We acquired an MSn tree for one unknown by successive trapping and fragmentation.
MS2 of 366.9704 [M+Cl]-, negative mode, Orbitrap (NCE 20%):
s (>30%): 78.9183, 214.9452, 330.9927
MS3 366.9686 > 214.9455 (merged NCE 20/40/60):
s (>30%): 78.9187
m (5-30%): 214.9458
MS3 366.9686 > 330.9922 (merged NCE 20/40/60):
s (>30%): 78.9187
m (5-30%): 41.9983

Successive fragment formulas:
C11H13BrClN2O5- -(C5H9ClO3)-> C6H4BrN2O2-
C11H13BrClN2O5- -(ClH)-> C11H12BrN2O5-
{"formula": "C11H13BrN2O5", "class": "Pyrimidine nucleosides / Pyrimidine 2-deoxyribonucleosides", "smiles": "O=c1[nH]c(=O)n(C2CC(O)C(CO)O2)cc1C=CBr", "name": "Brivudine"}
